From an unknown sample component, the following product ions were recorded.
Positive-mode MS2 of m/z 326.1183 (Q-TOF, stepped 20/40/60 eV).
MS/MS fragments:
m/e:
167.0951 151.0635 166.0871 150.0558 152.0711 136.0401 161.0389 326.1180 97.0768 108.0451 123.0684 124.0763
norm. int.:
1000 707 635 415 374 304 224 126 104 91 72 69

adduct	[M+H]+
neutral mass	325.1096
precursor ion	C14H20N3O4S+
fragments	167.0951 C9H13NO2+; 166.0871 C9H12NO2+; 152.0711 C8H10NO2+; 151.0635 C8H9NO2+; 150.0558 C8H8NO2+
formula	C14H19N3O4S
rdbe	7
groups	methoxy; aniline nitrogen; sulfonamide; benzene ring; pyrazole
smiles	COc1ccc(N(C)S(=O)(=O)c2c(C)n[nH]c2C)c(OC)c1
